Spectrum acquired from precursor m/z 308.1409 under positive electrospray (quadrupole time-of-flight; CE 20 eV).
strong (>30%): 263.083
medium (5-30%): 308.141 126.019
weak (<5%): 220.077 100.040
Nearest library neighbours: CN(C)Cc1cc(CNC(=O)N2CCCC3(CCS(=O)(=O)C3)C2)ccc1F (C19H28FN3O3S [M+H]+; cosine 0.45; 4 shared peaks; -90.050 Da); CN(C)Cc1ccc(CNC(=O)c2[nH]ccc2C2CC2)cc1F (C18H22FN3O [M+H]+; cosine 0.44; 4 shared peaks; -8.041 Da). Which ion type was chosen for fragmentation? [M+H]+. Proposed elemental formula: C15H18FN3O3. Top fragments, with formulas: 263.083 C13H12FN2O3+; 126.019 C5H4NO3+. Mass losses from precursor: C2H7N (dimethylamine or ethylamine) to 263.083. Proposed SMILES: COc1cc(C(=O)NCC(c2cccc(F)c2)N(C)C)on1. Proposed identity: N-[2-(dimethylamino)-2-(3-fluorophenyl)ethyl]-3-methoxy-1,2-oxazole-5-carboxamide.
